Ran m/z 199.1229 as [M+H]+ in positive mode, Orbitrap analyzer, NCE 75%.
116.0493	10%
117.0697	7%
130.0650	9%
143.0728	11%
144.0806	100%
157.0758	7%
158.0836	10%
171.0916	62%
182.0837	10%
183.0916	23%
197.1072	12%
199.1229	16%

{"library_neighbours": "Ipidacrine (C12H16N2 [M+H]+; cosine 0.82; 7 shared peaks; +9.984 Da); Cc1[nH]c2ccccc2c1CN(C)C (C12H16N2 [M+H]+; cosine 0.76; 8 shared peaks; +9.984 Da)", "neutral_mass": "198.1157", "candidate_formulas": "C13H14N2 (-0.4 ppm)", "formula": "C13H14N2", "neutral_losses": "C2H4 (ethylene) to 171.0916", "class": "Benzoquinolines", "smiles": "Nc1c2c(nc3ccccc13)CCCC2", "name": "Tacrine"}
